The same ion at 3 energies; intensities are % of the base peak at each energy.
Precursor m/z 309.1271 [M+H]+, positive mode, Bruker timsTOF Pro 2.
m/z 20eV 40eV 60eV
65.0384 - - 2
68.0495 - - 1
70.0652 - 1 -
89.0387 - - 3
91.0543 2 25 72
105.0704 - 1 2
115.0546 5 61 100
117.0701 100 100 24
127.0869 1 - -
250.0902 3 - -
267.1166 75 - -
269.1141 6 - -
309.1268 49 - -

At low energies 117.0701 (C9H9+) dominates the spectrum; 115.0546 (C9H7+) does so at high energies.
Question: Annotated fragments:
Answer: 267.1166 C13H19N2O2S+, 117.0701 C9H9+, 115.0546 C9H7+, 91.0543 C7H7+
Question: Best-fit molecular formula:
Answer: C15H20N2O3S
Question: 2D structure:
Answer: CC(=O)NC1CCN(S(=O)(=O)C2CC2c2ccccc2)C1
